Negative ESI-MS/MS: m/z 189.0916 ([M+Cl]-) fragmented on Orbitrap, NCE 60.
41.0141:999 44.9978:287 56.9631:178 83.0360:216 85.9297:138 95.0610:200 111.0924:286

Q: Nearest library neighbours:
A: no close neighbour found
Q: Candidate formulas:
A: C7H14N4 (+2.3 ppm)
Q: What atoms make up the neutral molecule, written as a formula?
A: C7H14N4
Q: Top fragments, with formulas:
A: 111.0924 C6H11N2-; 95.0610 C5H7N2-; 83.0360 C2H3N4-; 41.0141 CHN2-
Q: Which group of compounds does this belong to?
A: Guanidines
Q: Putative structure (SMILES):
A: CCC(C)(C)N=C(N)NC#N
Q: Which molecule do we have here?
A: Guancydine
